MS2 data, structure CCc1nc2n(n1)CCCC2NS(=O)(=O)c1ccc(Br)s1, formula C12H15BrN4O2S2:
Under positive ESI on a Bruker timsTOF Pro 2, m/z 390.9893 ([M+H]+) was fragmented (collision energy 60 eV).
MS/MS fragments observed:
mz,intensity
150.1030,100
68.0496,87
83.0604,25
98.0714,10
148.9070,8
95.0616,6
160.9054,6
81.9879,6
122.0703,5
116.9333,4
122.0953,4
Collision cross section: 178.4
